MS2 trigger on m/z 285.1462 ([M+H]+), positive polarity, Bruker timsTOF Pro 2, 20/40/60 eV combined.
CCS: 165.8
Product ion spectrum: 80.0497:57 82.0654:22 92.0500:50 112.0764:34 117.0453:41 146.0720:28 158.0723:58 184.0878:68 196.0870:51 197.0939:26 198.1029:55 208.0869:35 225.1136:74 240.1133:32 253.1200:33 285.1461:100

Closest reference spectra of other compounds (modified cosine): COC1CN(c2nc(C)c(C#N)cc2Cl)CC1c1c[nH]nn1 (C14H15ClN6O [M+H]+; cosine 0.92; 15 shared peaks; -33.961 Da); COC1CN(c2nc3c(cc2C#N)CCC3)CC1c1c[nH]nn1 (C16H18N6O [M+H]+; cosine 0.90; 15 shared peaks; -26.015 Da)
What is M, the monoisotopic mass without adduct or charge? 284.1386
Determine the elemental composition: C14H16N6O
2D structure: COC1CN(c2nccc(C)c2C#N)CC1c1c[nH]nn1
